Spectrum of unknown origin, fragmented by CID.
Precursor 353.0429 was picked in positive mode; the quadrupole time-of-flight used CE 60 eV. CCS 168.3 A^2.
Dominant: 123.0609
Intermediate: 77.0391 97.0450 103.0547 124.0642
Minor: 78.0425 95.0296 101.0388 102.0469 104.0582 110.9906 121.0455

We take [M+H]+, so the intact neutral weighs 353.0429 - 1.0073 = 352.0356 Da.
Mass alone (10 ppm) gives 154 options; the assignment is C15H13FN2O3S2, error +1.3 ppm, RDBE 10.
Annotated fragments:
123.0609 C8H8F+, loss of C7H6N2O3S2
103.0547 C8H7+, loss of C7H7FN2O3S2
97.0450 C6H6F+, loss of C9H8N2O3S2
77.0391 C6H5+, loss of C9H9FN2O3S2; phenyl
Structural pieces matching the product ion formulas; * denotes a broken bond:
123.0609 *Cc1ccc(F)cc1C
103.0547 *Cc1ccc(*)cc1C
97.0450 *c1ccc(F)cc1*
What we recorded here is 3-{[(4-fluoro-2-methylphenyl)methanesulfonyl]methyl}-5-(thiophen-3-yl)-1,2,4-oxadiazole, with formula C15H13FN2O3S2 and SMILES Cc1cc(F)ccc1CS(=O)(=O)Cc1noc(-c2ccsc2)n1.
